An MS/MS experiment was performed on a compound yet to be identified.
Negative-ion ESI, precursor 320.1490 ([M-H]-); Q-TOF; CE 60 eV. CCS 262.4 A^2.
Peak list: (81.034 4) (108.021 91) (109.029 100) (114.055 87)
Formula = C17H23NO5
Groups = carboxylic acid, amide, benzene ring, pyrrolidine
Smiles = C1(C(=O)O)CCCN1C(=O)CCCOc1ccccc1OCC
Name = (2R)-1-[4-(2-ethoxyphenoxy)butanoyl]pyrrolidine-2-carboxylic acid
